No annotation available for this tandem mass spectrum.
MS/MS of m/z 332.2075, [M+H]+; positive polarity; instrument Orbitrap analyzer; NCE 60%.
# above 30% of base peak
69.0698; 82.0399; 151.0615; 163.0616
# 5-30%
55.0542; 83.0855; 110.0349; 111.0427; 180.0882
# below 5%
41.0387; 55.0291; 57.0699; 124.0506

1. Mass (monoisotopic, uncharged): 331.2008
2. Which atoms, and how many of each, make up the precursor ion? C17H26N5O2+
3. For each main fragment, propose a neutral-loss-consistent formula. 180.0882 C7H10N5O+, 163.0616 C7H7N4O+, 151.0615 C6H7N4O+, 83.0855 C6H11+, 69.0698 C5H9+, 57.0699 C4H9+, 55.0542 C4H7+
4. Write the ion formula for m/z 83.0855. C6H11+
5. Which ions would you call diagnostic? 57.0699 = butyl cation
6. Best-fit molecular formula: C17H25N5O2
7. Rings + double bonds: 8
8. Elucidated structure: CC(C)C1CCC(C(=O)NCCc2nnc3c(=O)[nH]ccn23)CC1
